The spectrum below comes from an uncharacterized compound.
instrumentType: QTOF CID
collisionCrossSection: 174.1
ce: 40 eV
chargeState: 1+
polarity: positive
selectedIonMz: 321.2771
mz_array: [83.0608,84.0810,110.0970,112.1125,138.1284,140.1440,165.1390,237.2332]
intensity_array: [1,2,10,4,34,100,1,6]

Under [M+H]+, neutral M equals 321.2771 - 1.0073 = 320.2698 Da.
8 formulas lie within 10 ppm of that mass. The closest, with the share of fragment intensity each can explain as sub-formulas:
C14H33FN6O -0.5 ppm, 67%
C19H35F3 +2.3 ppm, 0%
C17H32N6 +3.1 ppm, 100%
C14H36N6S -7.5 ppm, 67%
Evidence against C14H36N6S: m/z 237.2332 is matched only by C15H29N2+ from C17H32N6.
C17H32N6 is favoured by the fragmentation data (+3.1 ppm; RDBE 5).
Key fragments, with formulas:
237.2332 C15H29N2+, loss of C2H4N4
140.1440 C9H18N+, loss of C8H15N5
138.1284 C9H16N+, loss of C8H17N5
112.1125 C7H14N+, loss of C10H19N5
110.0970 C7H12N+, loss of C10H21N5
Output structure C1CCCC(C)N1CCC1CCN(C(C)c2nnnn2C)CC1, formula C17H32N6.
